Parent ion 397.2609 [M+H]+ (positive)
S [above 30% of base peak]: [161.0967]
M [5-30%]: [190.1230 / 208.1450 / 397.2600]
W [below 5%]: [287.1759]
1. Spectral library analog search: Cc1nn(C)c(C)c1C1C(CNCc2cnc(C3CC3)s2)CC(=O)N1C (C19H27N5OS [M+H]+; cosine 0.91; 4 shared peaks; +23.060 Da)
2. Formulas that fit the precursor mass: C23H32N4O2 (+2.8 ppm), C18H38FN2O4P (-4.3 ppm), C16H37FN6S2 (+7.8 ppm); 44 CHNOPSFCl formulas within 10 ppm
3. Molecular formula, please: C23H32N4O2
4. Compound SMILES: Cc1nn(C)c(C)c1C1C(CNCc2cccc3c2OC(C)(C)C3)CC(=O)N1C
5. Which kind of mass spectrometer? Bruker timsTOF Pro 2
6. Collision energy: 20 eV
7. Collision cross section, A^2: 197.1
